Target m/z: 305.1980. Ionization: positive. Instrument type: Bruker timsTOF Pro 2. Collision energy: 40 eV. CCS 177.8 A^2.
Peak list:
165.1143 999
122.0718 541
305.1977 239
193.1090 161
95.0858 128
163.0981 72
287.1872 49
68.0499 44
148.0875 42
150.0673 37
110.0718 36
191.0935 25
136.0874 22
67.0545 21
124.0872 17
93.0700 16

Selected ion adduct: [M+H]+
Molecular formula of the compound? C16H24N4O2
Proposed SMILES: C1(c2nnc3n2CCN(C(=O)C(O)C2CCCCC2)C3)CC1
